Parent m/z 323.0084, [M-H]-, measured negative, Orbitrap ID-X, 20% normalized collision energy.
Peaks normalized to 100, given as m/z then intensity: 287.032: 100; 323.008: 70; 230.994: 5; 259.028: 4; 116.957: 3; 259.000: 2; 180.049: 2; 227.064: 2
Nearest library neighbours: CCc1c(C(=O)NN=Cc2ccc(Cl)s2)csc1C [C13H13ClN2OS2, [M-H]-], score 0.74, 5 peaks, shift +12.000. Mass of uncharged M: 324.0158. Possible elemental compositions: C14H13ClN2OS2 (-0.3 ppm), C19H7ClF2O (+1.0 ppm), C7H4F4N8OS (-2.5 ppm), C12H9N2O7P (+2.9 ppm); 57 CHNOPSFCl formulas within 5 ppm. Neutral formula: C14H13ClN2OS2. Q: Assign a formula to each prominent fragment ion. 287.032 C14H11N2OS2-. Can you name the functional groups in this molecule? amide; thiophene; aryl chloride. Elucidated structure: O=C(NN=Cc1ccc(Cl)s1)c1csc2c1CCCC2.
